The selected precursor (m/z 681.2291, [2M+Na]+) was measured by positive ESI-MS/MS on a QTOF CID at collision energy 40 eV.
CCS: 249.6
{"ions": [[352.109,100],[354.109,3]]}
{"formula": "C17H19N3O2S", "precursor_ion": "C34H38N6NaO4S2+", "fragments": "352.109 C17H19N3NaO2S+", "rdbe": "10"}
